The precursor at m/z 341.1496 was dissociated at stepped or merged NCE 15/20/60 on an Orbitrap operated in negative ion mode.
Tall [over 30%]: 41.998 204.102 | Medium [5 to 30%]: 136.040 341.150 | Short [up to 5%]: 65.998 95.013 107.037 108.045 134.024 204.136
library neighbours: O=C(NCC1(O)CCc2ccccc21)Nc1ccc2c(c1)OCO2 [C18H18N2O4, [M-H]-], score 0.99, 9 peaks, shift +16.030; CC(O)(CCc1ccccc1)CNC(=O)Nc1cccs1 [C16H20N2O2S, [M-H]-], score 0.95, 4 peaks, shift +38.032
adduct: [M-H]-
candidate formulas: C12H19FN8O3 (+1.3 ppm), C19H22N2O4 (-3.2 ppm), C12H27N2O7P (+3.8 ppm), C19H28ClFS (-4.5 ppm); 25 CHNOPSFCl formulas within 5 ppm
formula: C19H22N2O4
precursor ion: C19H21N2O4-
fragments: 204.102 C12H14NO2-; 136.040 C7H6NO2-; 108.045 C6H6NO-; 95.013 C5H3O2-; 41.998 CNO-
groups: alcohol; urea; benzene ring
smiles: CC(O)(CCc1ccccc1)CNC(=O)Nc1ccc2c(c1)OCO2
